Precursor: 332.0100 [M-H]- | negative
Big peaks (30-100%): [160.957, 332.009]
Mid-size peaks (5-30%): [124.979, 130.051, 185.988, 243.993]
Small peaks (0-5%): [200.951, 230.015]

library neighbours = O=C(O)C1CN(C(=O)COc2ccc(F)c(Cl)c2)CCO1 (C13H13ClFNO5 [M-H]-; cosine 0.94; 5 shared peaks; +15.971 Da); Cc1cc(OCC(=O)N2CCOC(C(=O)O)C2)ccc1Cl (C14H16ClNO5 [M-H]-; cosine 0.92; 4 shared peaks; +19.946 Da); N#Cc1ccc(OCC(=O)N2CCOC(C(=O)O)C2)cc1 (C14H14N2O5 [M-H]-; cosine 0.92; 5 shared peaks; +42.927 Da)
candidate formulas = C13H13Cl2NO5 (+0.6 ppm), C17H10ClF2NS (-5.3 ppm), C11H18Cl2FNOS2 (-5.4 ppm), C7H11ClF2N5O4P (-9.8 ppm); 96 CHNOPSFCl formulas within 10 ppm
formula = C13H13Cl2NO5
fragments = 185.988 C8H6Cl2N-, 160.957 C6H3Cl2O-, 124.979 C6H2ClO-
groups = carboxylic acid, amide, benzene ring, morpholine, aryl chloride
smiles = O=C(O)C1CN(C(=O)COc2ccc(Cl)c(Cl)c2)CCO1
name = 4-[2-(3,4-dichlorophenoxy)acetyl]morpholine-2-carboxylic acid
instrument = Bruker timsTOF Pro 2
collision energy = 20/40/60 eV combined
ccs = 170.9
